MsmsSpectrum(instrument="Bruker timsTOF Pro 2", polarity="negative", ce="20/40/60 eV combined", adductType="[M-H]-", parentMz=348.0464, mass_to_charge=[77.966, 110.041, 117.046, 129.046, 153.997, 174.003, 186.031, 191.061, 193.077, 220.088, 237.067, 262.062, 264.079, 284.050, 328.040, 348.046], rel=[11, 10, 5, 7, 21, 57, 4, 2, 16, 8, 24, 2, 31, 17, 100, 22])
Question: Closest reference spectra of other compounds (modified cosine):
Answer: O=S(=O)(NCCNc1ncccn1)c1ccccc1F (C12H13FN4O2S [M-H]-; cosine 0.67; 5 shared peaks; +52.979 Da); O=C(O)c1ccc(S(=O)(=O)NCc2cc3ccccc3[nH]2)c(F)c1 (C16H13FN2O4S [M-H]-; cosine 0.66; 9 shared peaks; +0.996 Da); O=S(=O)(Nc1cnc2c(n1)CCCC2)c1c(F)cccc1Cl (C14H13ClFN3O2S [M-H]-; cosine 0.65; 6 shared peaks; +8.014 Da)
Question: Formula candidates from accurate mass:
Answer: C8H18ClFN5O3PS (-1.1 ppm), C15H12FN3O4S (+1.2 ppm), C10H21ClNO6PS (+6.0 ppm); 107 CHNOPSFCl formulas within 10 ppm
Question: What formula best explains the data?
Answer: C15H12FN3O4S
Question: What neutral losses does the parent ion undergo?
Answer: FH (hydrogen fluoride) to 328.040
Question: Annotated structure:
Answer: O=C(O)c1ccc2[nH]c(CNS(=O)(=O)c3ccccc3F)nc2c1
Question: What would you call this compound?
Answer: 2-[(2-fluorobenzenesulfonamido)methyl]-1H-1,3-benzodiazole-5-carboxylic acid
